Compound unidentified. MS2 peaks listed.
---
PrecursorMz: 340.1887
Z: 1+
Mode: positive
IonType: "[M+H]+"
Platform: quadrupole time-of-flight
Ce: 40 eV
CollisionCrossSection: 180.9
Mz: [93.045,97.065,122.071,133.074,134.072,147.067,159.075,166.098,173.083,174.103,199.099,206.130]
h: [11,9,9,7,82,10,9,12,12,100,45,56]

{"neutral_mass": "339.1808", "precursor_ion": "C17H22N7O+", "fragments": "206.130 C11H16N3O+; 174.103 C10H12N3+; 134.072 C7H8N3+", "formula": "C17H21N7O", "rdbe": "11", "groups": "methoxy; aniline nitrogen; nitrile; pyrrolidine; pyrimidine", "smiles": "COC1CC(CNc2nc(C)cc(C#N)n2)N(c2cc(C)ncn2)C1"}
